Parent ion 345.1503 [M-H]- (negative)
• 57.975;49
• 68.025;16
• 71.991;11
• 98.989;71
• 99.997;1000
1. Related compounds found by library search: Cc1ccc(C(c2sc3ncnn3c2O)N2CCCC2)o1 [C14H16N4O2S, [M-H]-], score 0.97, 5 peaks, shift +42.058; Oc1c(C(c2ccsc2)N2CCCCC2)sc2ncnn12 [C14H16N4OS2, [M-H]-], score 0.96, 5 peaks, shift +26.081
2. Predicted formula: C16H22N6OS
3. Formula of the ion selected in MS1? C16H21N6OS-
4. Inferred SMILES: CN(C1CCCCC1)C(c1cnn(C)c1)c1sc2ncnn2c1O
5. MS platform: Orbitrap ID-X
6. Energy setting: NCE 60%
